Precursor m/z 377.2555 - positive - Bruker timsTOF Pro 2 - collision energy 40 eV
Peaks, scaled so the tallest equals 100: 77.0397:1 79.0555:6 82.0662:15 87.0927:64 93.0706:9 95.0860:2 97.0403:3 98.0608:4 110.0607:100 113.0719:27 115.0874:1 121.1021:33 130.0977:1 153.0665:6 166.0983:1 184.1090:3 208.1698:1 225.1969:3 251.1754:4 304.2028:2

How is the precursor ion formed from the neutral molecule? [M+H]+. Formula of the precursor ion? C20H33N4O3+. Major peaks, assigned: 121.1021 C9H13+; 110.0607 C6H8NO+; 87.0927 C4H11N2+. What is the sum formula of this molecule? C20H32N4O3. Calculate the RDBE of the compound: 7. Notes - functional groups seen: amide; urea; piperazine. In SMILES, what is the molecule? CCc1ncc(CNC(=O)N2CCN(C(=O)CCC3CCCCC3)CC2)o1. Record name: 4-(3-cyclohexylpropanoyl)-N-[(2-ethyl-1,3-oxazol-5-yl)methyl]piperazine-1-carboxamide.
